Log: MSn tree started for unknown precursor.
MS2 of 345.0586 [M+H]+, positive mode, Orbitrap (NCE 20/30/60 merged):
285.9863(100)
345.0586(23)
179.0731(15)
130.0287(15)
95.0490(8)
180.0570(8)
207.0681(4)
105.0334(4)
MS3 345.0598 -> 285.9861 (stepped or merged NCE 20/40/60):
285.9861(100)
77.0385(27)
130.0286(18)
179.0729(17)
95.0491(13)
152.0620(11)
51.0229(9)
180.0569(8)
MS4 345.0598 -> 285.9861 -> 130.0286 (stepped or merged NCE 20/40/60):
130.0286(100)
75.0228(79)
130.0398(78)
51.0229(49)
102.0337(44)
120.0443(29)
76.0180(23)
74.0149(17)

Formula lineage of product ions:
C17H18BrN2O+ -(C3H9N)-> C14H9BrNO+ -(C6H5Br)-> C8H4NO+
{"formula": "C17H17BrN2O", "smiles": "CCCN1C(=O)c2ccccc2NC1c1ccc(Br)cc1"}
